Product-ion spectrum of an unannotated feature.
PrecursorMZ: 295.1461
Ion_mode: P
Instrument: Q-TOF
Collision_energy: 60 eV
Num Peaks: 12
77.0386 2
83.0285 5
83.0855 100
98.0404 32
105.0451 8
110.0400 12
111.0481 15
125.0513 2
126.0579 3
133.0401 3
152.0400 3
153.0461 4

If [M+H]+ is correct, the neutral compound is 295.1461 - 1.0073 = 294.1388 Da.
We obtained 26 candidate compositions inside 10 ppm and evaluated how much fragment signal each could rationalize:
C15H19FN2O3 +2.9 ppm, 100%
C13H21F3N2S +3.6 ppm, 93%
C13H16F2N6 -5.5 ppm, 97%
C9H20FN6O2P +6.4 ppm, 94%
Result: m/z 152.0400 explained (C7H5FN2O+, C15H19FN2O3); not explained (C13H16F2N6).
Formula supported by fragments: C15H19FN2O3, +2.9 ppm, RDBE 7.
Observed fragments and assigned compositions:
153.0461 C7H6FN2O+, loss of C8H14O2
111.0481 C6H6FN+, loss of C9H14NO3
110.0400 C6H5FN+, loss of C9H15NO3
105.0451 C6H5N2+, loss of C9H15FO3
83.0855 C6H11+, loss of C9H9FN2O3
Which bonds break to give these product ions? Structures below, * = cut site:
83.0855 *C1(C)CCCC1
Confirmed: c1cc(NC(=O)C2(C)CCCC2)cc(NC(=O)OC)c1F (C15H19FN2O3).
